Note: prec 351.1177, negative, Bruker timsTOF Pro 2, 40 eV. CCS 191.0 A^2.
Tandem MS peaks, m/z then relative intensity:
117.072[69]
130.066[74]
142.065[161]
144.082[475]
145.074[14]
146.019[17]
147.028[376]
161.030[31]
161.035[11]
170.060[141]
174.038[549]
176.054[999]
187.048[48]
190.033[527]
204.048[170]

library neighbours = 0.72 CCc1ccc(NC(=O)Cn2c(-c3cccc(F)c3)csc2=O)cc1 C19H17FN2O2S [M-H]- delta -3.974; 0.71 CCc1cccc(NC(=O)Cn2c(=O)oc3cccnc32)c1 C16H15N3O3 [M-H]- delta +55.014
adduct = [M-H]-
candidate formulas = C11H22FN6O2PS (+0.9 ppm), C20H20N2O2S (+1.2 ppm), C22H21ClO2 (+5.6 ppm), C13H17FN8OS (+5.6 ppm), C17H16N6O3 (-9.7 ppm); 89 CHNOPSFCl formulas within 10 ppm
formula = C20H20N2O2S
fragments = 190.033 C10H8NOS-, 176.054 C10H10NS-, 174.038 C10H8NS-
smiles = Cc1ccc(-c2csc(=O)n2CC(=O)Nc2ccc(C)cc2C)cc1
name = N-(2,4-dimethylphenyl)-2-[4-(4-methylphenyl)-2-oxo-2,3-dihydro-1,3-thiazol-3-yl]acetamide
